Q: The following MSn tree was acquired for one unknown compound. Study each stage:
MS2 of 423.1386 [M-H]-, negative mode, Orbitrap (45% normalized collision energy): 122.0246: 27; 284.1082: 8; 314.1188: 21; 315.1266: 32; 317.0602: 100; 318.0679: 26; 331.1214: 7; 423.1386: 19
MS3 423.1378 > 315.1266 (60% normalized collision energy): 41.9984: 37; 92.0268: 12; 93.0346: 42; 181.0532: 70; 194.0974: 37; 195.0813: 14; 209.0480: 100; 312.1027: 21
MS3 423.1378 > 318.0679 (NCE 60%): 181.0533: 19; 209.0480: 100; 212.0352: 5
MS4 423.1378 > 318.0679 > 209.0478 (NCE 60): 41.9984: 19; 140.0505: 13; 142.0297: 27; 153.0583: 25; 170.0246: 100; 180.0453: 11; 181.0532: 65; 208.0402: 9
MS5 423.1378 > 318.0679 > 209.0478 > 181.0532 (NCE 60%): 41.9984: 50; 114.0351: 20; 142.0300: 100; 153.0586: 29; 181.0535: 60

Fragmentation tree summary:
C23H23N2O4S- -(C2H6NO2S)-> C21H17NO2-
C23H23N2O4S- -(C8H9)-> C15H14N2O4S- -(C2H7NO2S)-> C13H7NO2- -(CO)-> C12H7NO-
Formula:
C23H24N2O4S
SMILES:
CN(C)S(=O)(=O)c1ccc(NC(=O)c2ccc(OCCc3ccccc3)cc2)cc1
